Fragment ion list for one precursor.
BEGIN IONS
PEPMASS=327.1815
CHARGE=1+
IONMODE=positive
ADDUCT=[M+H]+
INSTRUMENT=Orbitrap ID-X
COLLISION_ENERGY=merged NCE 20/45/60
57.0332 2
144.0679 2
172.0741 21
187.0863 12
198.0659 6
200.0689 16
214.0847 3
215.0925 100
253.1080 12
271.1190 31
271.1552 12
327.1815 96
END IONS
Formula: C18H22N4O2
Groups: amide, methoxy, benzene ring, pyridine, pyrazole
Smiles: CCC(=O)Nc1nn(CC(C)C)c2nc3ccc(OC)cc3cc12
